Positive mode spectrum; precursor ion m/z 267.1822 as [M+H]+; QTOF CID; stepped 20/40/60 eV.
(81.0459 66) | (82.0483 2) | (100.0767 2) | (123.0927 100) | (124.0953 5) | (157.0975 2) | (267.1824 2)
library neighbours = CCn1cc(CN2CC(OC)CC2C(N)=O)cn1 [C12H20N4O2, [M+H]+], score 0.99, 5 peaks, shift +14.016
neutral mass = 266.1743
candidate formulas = C10H23FN4O3 (-1.9 ppm), C13H22N4O2 (+2.4 ppm), C12H27ClN2O2 (-4.4 ppm), C8H23ClN8 (+5.6 ppm); 6 CHNOPSFCl formulas within 10 ppm
formula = C13H22N4O2
rdbe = 5
smiles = COC1CC(C(N)=O)N(Cc2cnn(C(C)C)c2)C1
